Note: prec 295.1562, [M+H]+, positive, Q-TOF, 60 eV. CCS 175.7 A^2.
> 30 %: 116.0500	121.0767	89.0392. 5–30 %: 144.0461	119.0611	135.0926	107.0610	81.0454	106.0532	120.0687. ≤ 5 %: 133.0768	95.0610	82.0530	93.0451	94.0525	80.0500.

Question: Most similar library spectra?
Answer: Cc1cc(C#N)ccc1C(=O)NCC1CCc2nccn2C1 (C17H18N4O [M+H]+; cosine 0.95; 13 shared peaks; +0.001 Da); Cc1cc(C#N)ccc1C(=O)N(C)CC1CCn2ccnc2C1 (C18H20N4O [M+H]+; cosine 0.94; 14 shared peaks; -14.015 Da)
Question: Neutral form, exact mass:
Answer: 294.1481
Question: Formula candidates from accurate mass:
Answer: C14H27FOS2 (+0.6 ppm), C17H18N4O (+2.9 ppm), C15H28Cl2O (-9.5 ppm); 21 CHNOPSFCl formulas within 10 ppm
Question: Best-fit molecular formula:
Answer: C17H18N4O
Question: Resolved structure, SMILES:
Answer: Cc1cc(C#N)ccc1C(=O)NCC1CCn2ccnc2C1
